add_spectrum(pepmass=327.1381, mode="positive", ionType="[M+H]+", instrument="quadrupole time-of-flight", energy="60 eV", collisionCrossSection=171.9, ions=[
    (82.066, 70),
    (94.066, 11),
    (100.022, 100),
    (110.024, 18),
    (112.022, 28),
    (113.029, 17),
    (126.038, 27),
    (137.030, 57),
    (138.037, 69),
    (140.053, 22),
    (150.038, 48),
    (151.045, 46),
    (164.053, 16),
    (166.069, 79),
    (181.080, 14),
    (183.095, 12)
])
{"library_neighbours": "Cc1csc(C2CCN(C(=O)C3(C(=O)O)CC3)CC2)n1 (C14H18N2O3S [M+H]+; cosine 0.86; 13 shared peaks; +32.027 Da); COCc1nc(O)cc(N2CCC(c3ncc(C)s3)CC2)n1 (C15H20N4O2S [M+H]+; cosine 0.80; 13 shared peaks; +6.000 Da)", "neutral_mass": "326.1300", "formula": "C15H22N2O4S", "precursor_ion": "C15H23N2O4S+", "fragments": "166.069 C9H12NS+, 100.022 C4H6NS+, 82.066 C5H8N+", "groups": "ester; amide; alcohol; piperidine; thiazole", "smiles": "CCOC(=O)CC(O)C(=O)N1CCC(c2nc(C)cs2)CC1"}
